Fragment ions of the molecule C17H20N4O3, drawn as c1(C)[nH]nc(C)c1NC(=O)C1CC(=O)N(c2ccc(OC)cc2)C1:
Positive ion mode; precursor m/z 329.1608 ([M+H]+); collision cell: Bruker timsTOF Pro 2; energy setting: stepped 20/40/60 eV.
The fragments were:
**>30%** 136.0763 [C8H10NO+]
**5-30%** 95.0608 [C5H7N2+], 108.0574 [C5H6N3+], 121.0526, 166.0984 [C8H12N3O+], 194.0931 [C9H12N3O2+], 329.1610 [C17H21N4O3+]
**<5%** 93.0575 [C6H7N+]
CCS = 183.8
